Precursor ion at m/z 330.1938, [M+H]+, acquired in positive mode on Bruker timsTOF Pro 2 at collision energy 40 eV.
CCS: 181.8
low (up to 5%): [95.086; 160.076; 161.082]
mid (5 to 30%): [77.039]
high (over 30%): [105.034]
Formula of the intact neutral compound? C17H23N5O2
Identify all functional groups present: amide, alcohol, benzene ring
Candidate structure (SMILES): n1c(CN(C)C(=O)c2ccccc2)nnn1CC1(O)CCCCC1
